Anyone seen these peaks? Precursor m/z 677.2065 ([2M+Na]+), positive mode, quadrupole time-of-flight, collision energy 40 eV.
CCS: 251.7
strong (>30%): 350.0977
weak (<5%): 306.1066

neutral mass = 327.1082
formula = C16H16F3NO3
